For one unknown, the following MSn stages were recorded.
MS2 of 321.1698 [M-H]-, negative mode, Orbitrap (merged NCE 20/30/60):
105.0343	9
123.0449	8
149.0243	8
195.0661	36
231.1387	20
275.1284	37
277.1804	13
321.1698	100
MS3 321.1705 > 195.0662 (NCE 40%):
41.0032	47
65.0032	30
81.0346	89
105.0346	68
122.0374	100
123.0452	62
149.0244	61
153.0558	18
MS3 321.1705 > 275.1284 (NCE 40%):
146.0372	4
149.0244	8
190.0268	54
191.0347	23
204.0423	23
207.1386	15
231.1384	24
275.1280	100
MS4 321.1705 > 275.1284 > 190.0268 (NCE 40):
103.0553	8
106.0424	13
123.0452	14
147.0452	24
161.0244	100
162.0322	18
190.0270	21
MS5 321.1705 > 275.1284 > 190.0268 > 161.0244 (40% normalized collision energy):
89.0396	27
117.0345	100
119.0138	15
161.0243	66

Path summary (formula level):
C18H25O5- -(C8H14O)-> C10H11O4-
C18H25O5- -(C2H6O)-> C16H19O4- -(C6H13)-> C10H6O4- -(CHO)-> C9H5O3-
- Formula: C18H26O5
- What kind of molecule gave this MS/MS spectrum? Organooxygen compounds / Carbonyl compounds
- Suggested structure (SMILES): CCCCCCCC(=O)c1c(O)cc(O)cc1CC(=O)OCC
- Name: Cytosporone b
